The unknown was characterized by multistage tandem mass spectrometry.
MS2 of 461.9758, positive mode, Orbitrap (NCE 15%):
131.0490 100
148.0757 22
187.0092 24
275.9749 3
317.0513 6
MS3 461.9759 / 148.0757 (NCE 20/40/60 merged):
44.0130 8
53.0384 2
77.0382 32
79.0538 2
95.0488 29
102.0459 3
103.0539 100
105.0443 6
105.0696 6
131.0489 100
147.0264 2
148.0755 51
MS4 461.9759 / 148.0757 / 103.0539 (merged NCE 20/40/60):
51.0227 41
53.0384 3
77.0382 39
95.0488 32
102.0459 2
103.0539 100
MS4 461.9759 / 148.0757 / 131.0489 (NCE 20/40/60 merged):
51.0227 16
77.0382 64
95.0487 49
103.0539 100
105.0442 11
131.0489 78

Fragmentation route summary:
C18H16Cl4N3OS+, minus C9H6Cl4N2S gives C9H10NO+, minus CH3NO gives C8H7+
C18H16Cl4N3OS+, minus C9H6Cl4N2S gives C9H10NO+, minus H3N gives C9H7O+
{"adduct": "[M+H]+", "formula": "C18H15Cl4N3OS", "smiles": "O=C(C=Cc1ccccc1)NC(NC(=S)Nc1ccc(Cl)cc1)C(Cl)(Cl)Cl"}
